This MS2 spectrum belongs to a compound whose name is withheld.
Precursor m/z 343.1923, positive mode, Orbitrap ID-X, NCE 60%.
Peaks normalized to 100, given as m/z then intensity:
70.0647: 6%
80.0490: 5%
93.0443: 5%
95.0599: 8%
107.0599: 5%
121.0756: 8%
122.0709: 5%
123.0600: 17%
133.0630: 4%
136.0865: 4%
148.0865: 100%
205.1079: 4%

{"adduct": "[M+H]+", "formula": "C19H23FN4O", "smiles": "Cc1ccc(N2CC(N(C)C(=O)CCc3ccc(F)c(C)c3)C2)nn1"}
